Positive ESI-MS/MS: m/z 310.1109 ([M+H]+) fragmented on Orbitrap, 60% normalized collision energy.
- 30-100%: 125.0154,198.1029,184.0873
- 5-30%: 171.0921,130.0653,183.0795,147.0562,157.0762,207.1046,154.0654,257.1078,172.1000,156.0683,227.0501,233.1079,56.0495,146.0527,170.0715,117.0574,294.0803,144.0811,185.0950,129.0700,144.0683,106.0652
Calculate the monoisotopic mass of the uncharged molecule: 309.1033. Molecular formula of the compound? C18H16ClN3. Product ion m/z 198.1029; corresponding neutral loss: C6H5Cl. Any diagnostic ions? 125.0154 = chlorobenzyl. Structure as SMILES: Cc1cc2n(n1)C(c1ccc(Cl)cc1)Nc1c(C)cccc1-2.
